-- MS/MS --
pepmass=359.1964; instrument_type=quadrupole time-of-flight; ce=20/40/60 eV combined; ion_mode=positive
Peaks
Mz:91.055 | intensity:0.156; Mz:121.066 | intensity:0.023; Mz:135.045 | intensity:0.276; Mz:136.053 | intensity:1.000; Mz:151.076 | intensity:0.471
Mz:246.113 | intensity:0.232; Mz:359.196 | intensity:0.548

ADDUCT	[M+H]+
FORMULA	C20H26N2O4
SMILES	COc1cccc(CN2CC(OC)CC2COc2cccnc2)c1OC
